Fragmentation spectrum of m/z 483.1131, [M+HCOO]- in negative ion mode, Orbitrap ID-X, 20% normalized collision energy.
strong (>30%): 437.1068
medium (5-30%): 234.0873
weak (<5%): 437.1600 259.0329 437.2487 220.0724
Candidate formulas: C19H17F3N4O5 (-0.5 ppm), C20H21F3N4S2 (-2.5 ppm), C14H26ClF2N2O7P (+3.4 ppm), C17H17ClF2N8O2 (+4.1 ppm); 142 CHNOPSFCl formulas within 5 ppm
Formula: C19H17F3N4O5
Annotate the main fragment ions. 437.1068 C19H16F3N4O5-; 234.0873 C11H12N3O3-
What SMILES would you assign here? c1cc(NC(=O)Cn2c(=O)c3c(OC)c(C)cnc3n(C)c2=O)ccc1OC(F)(F)F
